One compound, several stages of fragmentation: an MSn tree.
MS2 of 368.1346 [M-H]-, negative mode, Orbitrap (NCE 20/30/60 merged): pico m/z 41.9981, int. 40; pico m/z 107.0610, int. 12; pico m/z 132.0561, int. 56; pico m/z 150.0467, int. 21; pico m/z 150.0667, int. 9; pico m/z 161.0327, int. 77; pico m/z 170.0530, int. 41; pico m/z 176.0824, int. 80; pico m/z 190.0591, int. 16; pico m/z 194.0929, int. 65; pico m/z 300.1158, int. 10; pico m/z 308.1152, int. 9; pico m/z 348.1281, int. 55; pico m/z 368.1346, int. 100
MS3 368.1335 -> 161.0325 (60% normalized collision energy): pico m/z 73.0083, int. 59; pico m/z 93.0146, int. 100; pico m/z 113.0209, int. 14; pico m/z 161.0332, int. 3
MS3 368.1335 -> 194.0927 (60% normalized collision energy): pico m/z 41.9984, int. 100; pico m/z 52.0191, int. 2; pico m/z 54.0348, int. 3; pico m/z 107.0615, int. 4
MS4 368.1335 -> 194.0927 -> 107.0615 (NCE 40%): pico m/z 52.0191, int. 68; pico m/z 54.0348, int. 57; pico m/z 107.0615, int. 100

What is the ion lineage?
C16H17F3N5O2- -(C10H13N3O2)-> C6H4F3N2-
C16H17F3N5O2- -(C7H5F3N2)-> C9H12N3O2- -(C3H5NO2)-> C6H7N2-
- Which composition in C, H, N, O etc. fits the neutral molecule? C16H18F3N5O2
- Compound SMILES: CC1Cc2c(C(=O)N3CCc4[nH]nc(C(F)(F)F)c4C3)n[nH]c2C(C)O1
